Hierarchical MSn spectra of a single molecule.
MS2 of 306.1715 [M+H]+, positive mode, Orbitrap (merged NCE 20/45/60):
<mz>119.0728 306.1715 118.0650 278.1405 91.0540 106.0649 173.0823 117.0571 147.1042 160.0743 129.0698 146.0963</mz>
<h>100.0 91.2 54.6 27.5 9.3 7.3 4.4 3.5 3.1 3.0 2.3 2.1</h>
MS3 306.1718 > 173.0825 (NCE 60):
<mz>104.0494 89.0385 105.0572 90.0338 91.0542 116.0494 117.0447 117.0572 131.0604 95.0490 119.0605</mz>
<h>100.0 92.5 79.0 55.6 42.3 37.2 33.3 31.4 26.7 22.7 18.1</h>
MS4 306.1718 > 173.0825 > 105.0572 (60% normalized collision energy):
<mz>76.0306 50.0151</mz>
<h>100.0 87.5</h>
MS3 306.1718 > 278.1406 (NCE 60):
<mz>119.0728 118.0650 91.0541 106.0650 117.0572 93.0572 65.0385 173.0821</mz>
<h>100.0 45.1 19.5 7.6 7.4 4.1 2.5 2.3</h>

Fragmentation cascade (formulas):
C18H20N5+ -(C9H11N)-> C9H9N4+ -(C2H2N3)-> C7H7N+
C18H20N5+ -(C2H4)-> C16H16N5+
formula: C18H19N5
smiles: c1cc(NCc2ccc(C3CCC3)nc2)cc(-c2ncn[nH]2)c1
